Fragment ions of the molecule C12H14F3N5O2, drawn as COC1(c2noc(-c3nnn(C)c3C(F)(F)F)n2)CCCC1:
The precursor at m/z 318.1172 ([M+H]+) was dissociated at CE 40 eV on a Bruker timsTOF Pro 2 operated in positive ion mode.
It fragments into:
high, >30%: 110.022,99.081
mid, 5-30%: 227.079,178.022,150.017,138.018,137.033,67.055
